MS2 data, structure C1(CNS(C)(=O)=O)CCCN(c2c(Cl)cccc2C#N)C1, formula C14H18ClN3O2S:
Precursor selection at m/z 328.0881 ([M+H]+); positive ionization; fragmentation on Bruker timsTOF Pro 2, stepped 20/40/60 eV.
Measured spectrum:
mass, Height
108.012, 88
138.011, 74
140.026, 119
165.022, 411
179.038, 184
181.089, 107
192.045, 58
204.058, 49
216.058, 123
217.056, 48
221.084, 38
233.085, 492
311.061, 55
328.088, 999
Collision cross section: 169.9
